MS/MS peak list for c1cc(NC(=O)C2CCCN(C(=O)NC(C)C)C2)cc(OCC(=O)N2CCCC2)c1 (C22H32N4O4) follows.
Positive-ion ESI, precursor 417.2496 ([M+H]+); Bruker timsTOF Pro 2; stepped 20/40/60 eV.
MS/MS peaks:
mz,intensity,formula
84.0811,42,C5H10N+
112.0762,21,C6H10NO+
197.1287,14,C10H17N2O2+
221.1289,49,C12H17N2O2+
247.1077,10,C13H15N2O3+
332.1976,100,C18H26N3O3+
417.2505,12,C22H33N4O4+
Collision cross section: 198.1
